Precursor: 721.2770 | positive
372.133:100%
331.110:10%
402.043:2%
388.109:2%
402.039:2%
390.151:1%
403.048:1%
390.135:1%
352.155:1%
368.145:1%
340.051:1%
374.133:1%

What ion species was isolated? [2M+Na]+. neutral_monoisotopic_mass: 349.1426. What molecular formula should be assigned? C20H19N3O3. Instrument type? Bruker timsTOF Pro 2. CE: 20/40/60 eV combined. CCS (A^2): 263.1.
